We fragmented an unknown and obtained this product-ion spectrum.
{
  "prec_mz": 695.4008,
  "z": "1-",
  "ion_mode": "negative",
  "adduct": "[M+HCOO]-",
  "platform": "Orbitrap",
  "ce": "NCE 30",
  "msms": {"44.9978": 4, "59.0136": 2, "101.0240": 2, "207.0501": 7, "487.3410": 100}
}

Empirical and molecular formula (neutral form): C36H58O10. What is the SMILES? CC1CCC2(C(=O)OC3OC(CO)C(O)C(O)C3O)CCC3(C)C(=CCC4C5(C)CC(O)C(O)C(C)(C)C5CCC43C)C2C1(C)O.
